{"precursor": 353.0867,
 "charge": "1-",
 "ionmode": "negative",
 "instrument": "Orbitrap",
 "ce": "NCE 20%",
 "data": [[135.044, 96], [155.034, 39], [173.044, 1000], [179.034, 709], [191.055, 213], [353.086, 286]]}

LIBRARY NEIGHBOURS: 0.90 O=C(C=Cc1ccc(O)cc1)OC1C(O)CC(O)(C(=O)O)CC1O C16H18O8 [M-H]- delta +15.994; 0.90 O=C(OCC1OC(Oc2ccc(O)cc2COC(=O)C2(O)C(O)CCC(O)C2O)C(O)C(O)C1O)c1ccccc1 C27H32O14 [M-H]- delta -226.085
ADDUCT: [M-H]-
FORMULA: C16H18O9
FRAGMENTS: 191.055 C7H11O6-; 179.034 C9H7O4-; 173.044 C7H9O5-
DIAGNOSTIC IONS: 191.055 = quinate; 179.034 = caffeate
CLASS: Alcohols and polyols
NP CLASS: Shikimates and Phenylpropanoids; Phenylpropanoids (C6-C3)
SMILES: O=C(C=Cc1ccc(O)c(O)c1)OC1C(O)CC(O)(C(=O)O)CC1O
NAME: Cryptochlorogenic acid
REPORTED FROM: Prunus domestica, Morus alba, Cynara cardunculus and 23 more
